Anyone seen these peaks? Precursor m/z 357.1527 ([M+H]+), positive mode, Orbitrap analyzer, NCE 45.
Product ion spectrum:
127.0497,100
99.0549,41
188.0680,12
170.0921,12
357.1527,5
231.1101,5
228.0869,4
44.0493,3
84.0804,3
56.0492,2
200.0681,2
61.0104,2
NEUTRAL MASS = 356.1460
PRECURSOR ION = C16H20F3N4O2+
FORMULA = C16H19F3N4O2
GROUPS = imide; tertiary amine; aniline nitrogen; urea; benzene ring; piperazine; trifluoromethyl
SMILES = O=C1CNC(=O)N1CCN1CCN(c2cccc(C(F)(F)F)c2)CC1
